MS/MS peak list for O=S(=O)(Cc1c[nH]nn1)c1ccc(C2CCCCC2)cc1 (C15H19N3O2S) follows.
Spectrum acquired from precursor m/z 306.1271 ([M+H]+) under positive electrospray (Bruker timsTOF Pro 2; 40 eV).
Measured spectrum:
# Big peaks (over 30%)
125.006 [C6H5OS+] 207.084 [C12H15OS+]
# Mid-size peaks (5 to 30%)
83.049 83.087 [C6H11+] 97.011 [C5H5S+] 139.022 [C7H7OS+] 143.016 [C6H7O2S+] 225.095 [C12H17O2S+]
# Small peaks (up to 5%)
79.055 [C6H7+] 81.070 [C6H9+] 91.055 [C7H7+] 104.063 [C8H8+] 117.070 [C9H9+] 129.070 [C10H9+] 151.022 [C8H7OS+]
